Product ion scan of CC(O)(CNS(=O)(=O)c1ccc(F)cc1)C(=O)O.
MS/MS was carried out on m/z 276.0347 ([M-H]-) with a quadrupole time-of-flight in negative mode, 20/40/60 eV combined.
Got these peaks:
174.0034[100][C6H5FNO2S-]  110.0420[26]  276.0354[25][C10H11FNO5S-]  79.9820[6][H2NO2S-]  78.9742[4][HNO2S-]  158.9917[3][C6H4FO2S-]  77.9664[3][NO2S-]  90.0352[2]  95.0312[2][C6H4F-]
